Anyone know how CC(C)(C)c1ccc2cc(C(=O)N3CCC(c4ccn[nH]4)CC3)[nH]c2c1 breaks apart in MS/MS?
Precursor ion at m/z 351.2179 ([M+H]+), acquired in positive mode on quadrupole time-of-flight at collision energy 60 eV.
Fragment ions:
[81.0451:52] = C4H5N2+
[95.0609:39] = C5H7N2+
[107.0609:22] = C6H7N2+
[115.0546:28]
[130.0779:43]
[135.0925:77] = C8H11N2+
[142.0662:33]
[145.1018:70]
[150.1032:108] = C8H12N3+
[152.1191:154] = C8H14N3+
[156.0816:32] = C11H10N+
[157.0891:1000] = C11H11N+
[172.1129:42] = C12H14N+
[185.0842:26]
[200.1078:276] = C13H14NO+
